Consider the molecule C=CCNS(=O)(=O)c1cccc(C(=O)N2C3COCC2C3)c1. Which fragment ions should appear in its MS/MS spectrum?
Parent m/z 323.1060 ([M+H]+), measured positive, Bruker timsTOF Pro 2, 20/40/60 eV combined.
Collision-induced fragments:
(77.0387 25%) [C6H5+]
(82.0654 8%) [C5H8N+]
(83.0493 7%) [C5H7O+]
(93.0338 7%) [C6H5O+]
(105.0340 65%) [C7H5O+]
(115.0546 27%)
(120.0209 7%)
(121.0288 21%)
(168.9959 34%) [C7H5O3S+]
(184.0068 11%) [C7H6NO3S+]
(224.0383 93%) [C10H10NO3S+]
(323.1067 100%) [C15H19N2O4S+]
CCS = 175.9
